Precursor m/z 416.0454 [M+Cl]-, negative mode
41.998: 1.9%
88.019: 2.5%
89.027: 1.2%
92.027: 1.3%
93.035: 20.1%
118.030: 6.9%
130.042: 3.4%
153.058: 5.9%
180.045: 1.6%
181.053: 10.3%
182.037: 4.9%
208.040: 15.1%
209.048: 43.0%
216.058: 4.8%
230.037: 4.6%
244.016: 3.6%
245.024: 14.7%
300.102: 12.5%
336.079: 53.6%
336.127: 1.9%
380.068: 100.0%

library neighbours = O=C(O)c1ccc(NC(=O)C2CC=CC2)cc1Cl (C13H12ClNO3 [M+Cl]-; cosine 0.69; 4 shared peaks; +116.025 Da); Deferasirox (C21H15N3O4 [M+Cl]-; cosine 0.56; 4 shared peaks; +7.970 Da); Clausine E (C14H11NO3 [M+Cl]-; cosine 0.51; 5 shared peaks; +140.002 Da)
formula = C21H16ClNO4
fragments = 380.068 C21H15ClNO4-; 336.079 C20H15ClNO2-; 209.048 C13H7NO2-; 208.040 C13H6NO2-; 93.035 C6H5O-
groups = carboxylic acid; amide; benzene ring; aryl chloride
smiles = O=C(Nc1ccc(Cl)c(C(=O)O)c1)c1ccc(OCc2ccccc2)cc1
instrument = Orbitrap ID-X, MSn scans merged into one pseudo-MS2
collision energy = merged NCE 15/20/40/60
